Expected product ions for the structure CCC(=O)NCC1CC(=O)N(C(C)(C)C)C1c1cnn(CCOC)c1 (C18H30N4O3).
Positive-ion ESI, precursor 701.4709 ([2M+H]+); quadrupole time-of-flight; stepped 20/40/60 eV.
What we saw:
mass:
96.045 210.124 222.124 266.187 278.186 295.176 351.239
Abund:
3 18 72 18 52 3 100
